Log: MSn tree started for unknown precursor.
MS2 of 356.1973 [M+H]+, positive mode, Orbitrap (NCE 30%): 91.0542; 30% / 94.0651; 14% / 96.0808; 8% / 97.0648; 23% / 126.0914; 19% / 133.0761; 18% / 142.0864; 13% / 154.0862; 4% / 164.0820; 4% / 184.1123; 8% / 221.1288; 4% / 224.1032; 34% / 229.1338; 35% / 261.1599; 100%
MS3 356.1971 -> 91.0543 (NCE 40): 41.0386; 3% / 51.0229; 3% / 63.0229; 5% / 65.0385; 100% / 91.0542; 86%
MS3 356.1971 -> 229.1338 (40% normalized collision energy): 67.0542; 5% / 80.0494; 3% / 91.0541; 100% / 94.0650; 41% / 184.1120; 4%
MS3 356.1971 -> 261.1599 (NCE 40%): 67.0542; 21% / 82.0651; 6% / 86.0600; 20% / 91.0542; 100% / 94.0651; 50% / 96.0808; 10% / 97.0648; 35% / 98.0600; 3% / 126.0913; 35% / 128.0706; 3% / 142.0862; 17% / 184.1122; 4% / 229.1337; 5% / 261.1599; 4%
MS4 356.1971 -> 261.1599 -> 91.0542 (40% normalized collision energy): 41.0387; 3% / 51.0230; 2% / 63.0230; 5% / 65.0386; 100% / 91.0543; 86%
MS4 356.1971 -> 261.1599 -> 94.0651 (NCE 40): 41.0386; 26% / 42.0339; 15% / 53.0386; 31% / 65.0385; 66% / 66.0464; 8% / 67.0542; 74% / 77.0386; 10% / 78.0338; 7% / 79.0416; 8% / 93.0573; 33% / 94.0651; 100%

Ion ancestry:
C20H26N3O3+ -(C13H19N3O3)-> C7H7+
C20H26N3O3+ -(C6H9NO2)-> C14H17N2O+
C20H26N3O3+ -(C5H5NO)-> C15H21N2O2+ -(C8H14N2O2)-> C7H7+
C20H26N3O3+ -(C5H5NO)-> C15H21N2O2+ -(C9H13NO2)-> C6H8N+
Formula: C20H25N3O3
Smiles: C(NC(=O)CN1CC(OC)CC1COc1cccnc1)c1ccccc1
